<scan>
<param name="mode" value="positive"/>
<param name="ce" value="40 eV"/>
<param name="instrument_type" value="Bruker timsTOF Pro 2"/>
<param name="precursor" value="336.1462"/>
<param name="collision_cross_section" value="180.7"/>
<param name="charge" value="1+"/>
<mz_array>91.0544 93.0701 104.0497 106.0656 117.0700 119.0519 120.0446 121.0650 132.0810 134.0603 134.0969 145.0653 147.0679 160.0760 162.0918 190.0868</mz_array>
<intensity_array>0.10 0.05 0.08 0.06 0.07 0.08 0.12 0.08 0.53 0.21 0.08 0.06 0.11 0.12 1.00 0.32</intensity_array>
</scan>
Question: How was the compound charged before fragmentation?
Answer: [M+H]+
Question: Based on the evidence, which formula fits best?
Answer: C18H17N5O2
Question: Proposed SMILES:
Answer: O1CCN(C(=O)C(C)n2nnc(-c3ccccc3)n2)c2ccccc21
